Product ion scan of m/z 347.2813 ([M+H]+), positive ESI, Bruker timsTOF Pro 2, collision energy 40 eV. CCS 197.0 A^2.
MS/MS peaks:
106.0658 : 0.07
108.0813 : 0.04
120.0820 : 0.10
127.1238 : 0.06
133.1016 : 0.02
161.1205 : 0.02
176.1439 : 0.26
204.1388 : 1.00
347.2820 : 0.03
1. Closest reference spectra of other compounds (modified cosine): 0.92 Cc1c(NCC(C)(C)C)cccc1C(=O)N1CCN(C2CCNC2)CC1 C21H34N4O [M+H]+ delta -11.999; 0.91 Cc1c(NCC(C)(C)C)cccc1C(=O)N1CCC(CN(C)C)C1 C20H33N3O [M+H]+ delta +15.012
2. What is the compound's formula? C20H34N4O
3. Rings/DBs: 6
4. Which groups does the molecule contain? amide, tertiary amine, aniline nitrogen, benzene ring, piperazine
5. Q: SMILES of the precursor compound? Cc1c(NCC(C)(C)C)cccc1C(=O)NCC1CN(C)CCN1C
